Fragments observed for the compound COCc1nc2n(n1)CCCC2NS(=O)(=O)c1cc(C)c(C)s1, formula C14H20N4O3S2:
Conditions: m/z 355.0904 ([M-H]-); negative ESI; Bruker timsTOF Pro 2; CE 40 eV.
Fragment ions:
77.9642 31 NO2S-
80.0260 175 C3H2N3-
111.0284 346 C6H7S-
112.0520 999 C4H6N3O-
179.0918 31
179.0964 26
190.0000 384 C6H8NO2S2-
355.0945 31
